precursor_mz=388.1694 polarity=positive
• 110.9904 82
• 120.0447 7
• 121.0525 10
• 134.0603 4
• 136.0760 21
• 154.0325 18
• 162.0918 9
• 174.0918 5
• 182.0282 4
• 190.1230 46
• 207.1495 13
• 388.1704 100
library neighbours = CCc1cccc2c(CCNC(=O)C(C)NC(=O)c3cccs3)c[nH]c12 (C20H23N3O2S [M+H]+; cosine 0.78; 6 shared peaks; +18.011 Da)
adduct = [M+H]+
formula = C20H25N3O3S
precursor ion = C20H26N3O3S+
groups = amide; methoxy; aniline nitrogen; benzene ring; piperidine; thiophene
smiles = COc1ccccc1N1CCC(NC(=O)C(C)NC(=O)c2cccs2)CC1
instrument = Bruker timsTOF Pro 2
collision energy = 20/40/60 eV combined
ccs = 193.0
